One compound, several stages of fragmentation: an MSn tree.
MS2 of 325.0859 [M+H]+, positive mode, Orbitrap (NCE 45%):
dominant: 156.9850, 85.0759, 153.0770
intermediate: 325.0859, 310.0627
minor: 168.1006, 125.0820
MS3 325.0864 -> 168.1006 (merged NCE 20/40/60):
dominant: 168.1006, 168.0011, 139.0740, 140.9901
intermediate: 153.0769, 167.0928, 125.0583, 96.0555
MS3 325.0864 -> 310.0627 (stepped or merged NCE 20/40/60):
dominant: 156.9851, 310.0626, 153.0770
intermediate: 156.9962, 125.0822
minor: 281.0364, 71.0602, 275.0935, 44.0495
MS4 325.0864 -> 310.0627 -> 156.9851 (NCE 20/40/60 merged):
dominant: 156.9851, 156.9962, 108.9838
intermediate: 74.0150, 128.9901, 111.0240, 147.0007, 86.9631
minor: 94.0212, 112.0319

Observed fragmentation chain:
C14H15ClFN4O2+ -(C7H3ClFO)-> C7H12N4O+
C14H15ClFN4O2+ -(CH3)-> C13H12ClFN4O2+ -(C6H9N4O)-> C7H3ClFO+
Question: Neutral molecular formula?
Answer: C14H14ClFN4O2
Question: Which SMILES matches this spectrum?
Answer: COc1ncc(NC(=O)c2ccc(F)cc2Cl)c(N(C)C)n1
